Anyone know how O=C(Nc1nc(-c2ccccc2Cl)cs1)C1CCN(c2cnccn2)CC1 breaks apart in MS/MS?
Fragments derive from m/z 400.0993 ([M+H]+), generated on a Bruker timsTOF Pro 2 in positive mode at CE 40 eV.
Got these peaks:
108.056: 100
134.072: 17
160.088: 4
162.103: 83
172.088: 11
190.098: 91
211.010: 44
